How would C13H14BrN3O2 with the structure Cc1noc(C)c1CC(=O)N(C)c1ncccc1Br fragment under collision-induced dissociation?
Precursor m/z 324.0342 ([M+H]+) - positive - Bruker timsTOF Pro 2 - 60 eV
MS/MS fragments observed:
mz_array = np.array([68.0498,76.0188,78.0343,79.0422,80.0502,82.0655,93.0455,96.0449,107.0609,108.0685,110.0605,155.0607,155.9447,171.9636,184.9718,186.9870,247.9586,262.9821])
intensity_array = np.array([7,10,8,21,21,26,15,23,22,14,36,18,62,100,33,58,24,55])
ann = ["C4H6N+","C5H2N+","C5H4N+","C5H5N+","C5H6N+","C5H8N+","","C5H6NO+","C6H7N2+","C6H8N2+","C6H8NO+","","C5H3BrN+","C5H5BrN2+","C6H6BrN2+","C6H8BrN2+","",""]
CCS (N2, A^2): 162.3
